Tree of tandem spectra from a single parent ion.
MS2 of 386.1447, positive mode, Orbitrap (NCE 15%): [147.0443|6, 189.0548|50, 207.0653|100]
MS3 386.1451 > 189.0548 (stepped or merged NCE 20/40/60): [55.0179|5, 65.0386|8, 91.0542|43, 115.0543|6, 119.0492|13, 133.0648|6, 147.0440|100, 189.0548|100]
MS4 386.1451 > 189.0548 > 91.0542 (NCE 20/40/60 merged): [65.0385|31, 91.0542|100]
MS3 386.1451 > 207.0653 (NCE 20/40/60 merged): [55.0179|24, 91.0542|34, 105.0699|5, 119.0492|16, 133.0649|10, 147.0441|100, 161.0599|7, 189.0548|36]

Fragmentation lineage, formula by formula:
C17H24NO9+ -(C6H15NO6)-> C11H9O3+ -(C4H2O3)-> C7H7+
C17H24NO9+ -(C6H13NO5)-> C11H11O4+
Adduct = [M+NH4]+
Formula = C17H20O9
Class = Carbohydrates and carbohydrate conjugates
Smiles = O=C(O)CCc1cc2ccoc2cc1OC1OC(CO)C(O)C(O)C1O
Name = Cnidioside A
Reported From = Ruta graveolens
